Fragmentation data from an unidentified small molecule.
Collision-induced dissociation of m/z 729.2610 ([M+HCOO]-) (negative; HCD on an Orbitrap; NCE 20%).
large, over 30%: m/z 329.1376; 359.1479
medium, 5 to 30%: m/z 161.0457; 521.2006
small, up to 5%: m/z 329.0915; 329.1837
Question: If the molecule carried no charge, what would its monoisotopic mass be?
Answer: 684.2629
Question: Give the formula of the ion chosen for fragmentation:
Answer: C33H45O18-
Question: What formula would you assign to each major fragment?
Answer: 161.0457 C6H9O5-
Question: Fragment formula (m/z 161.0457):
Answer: C6H9O5-
Question: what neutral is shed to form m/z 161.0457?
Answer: C27H36O13
Question: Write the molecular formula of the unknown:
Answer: C32H44O16
Question: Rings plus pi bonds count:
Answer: 11
Question: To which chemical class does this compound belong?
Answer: Lignans, neolignans and related compounds > Lignan glycosides
Question: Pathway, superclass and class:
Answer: Shikimates and Phenylpropanoids / Lignans / Furanoid lignans
Question: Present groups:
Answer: alcohol, methoxy, glycoside, benzene ring
Question: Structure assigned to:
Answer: Clemastanin B
Question: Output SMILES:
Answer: COc1cc(CC2COC(c3ccc(OC4OC(CO)C(O)C(O)C4O)c(OC)c3)C2CO)ccc1OC1OC(CO)C(O)C(O)C1O
Question: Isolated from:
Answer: Sedum sarmentosum
